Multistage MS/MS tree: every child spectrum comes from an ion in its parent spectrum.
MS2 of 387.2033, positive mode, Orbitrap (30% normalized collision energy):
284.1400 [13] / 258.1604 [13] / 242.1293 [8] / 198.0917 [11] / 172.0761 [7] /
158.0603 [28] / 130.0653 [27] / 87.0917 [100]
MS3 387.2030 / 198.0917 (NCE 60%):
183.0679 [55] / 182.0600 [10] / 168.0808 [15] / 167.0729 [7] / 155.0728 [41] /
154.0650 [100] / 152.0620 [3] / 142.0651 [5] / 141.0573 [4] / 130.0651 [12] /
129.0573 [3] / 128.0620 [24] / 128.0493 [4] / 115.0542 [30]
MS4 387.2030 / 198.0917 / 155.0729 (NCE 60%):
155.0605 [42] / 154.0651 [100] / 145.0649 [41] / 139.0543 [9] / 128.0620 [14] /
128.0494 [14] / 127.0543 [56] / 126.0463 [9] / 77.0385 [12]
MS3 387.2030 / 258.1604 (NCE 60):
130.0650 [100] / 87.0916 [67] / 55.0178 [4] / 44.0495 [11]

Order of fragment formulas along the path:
C20H27N4O4+, minus C7H15N3O3 gives C13H12NO+, minus C2H3O gives C11H9N+
C20H27N4O4+, minus C5H7NO3 gives C15H20N3O+
adduct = [M+H]+
formula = C20H26N4O4
smiles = COC(=O)C(C)NC(=O)N1CCN(C(=O)CCc2c[nH]c3ccccc23)CC1
